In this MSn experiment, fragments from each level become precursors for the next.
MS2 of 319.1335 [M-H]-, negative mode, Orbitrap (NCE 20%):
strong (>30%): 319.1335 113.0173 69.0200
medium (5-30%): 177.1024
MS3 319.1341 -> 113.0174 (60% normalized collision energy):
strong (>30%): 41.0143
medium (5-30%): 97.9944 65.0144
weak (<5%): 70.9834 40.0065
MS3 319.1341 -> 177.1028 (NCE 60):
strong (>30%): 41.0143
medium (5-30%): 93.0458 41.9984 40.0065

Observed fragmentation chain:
C14H19N6OS- -(C10H14N4O)-> C4H5N2S-
- What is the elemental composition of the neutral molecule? C14H20N6OS
- SMILES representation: O=C(CC1(Cn2cnnn2)CCCCC1)Nc1ncc(C)s1
